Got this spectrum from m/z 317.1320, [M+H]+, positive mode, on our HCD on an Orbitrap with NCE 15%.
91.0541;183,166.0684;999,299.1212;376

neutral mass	316.1245
candidate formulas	C8H22FN6O2PS (+0.2 ppm), C17H20N2O2S (+0.6 ppm), C17H17F5 (-1.0 ppm), C12H23F3N2S2 (-2.4 ppm); 25 CHNOPSFCl formulas within 5 ppm
formula	C17H20N2O2S
fragments	299.1212 C17H19N2OS+, 166.0684 C9H12NS+, 91.0541 C7H7+
diagnostic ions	91.0541 = benzyl/tropylium
rdbe	9
groups	alcohol; urea; thioether; benzene ring
smiles	CSc1ccc(C(O)CNC(=O)NCc2ccccc2)cc1
